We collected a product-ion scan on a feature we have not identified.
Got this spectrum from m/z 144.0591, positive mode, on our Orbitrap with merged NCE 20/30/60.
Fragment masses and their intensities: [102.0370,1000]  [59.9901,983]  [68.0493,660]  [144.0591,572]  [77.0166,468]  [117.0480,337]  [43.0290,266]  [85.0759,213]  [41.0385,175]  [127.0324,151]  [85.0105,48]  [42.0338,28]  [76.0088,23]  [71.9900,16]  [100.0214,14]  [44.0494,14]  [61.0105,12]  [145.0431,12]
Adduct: [M+H]+
Formula: C5H9N3S
Groups: nitrile, thioether
Smiles: N#CCCCSC(=N)N
Name: Kevetrin
